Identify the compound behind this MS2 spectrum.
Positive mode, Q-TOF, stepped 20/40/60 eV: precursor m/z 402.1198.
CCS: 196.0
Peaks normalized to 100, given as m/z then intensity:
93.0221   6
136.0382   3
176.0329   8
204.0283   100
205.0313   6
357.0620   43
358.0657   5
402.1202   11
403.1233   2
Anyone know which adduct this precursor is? [M+H]+. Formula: C18H19ClF3N3O2. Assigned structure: O(CC(F)(F)F)c1ccc(C(=O)NCC(c2ccccc2Cl)N(C)C)cn1. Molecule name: N-[2-(2-chlorophenyl)-2-(dimethylamino)ethyl]-6-(2,2,2-trifluoroethoxy)pyridine-3-carboxamide.
